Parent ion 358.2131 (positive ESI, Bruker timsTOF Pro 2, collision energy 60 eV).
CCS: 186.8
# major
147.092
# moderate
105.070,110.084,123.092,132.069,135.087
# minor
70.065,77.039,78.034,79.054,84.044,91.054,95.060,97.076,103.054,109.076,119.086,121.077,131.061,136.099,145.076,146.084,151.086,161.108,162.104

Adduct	[M+H]+
Formula	C20H27N3O3
Smiles	c1(C)[nH]c(C2CC(OC)CN2C(=O)COc2cc(C)ccc2C)nc1C
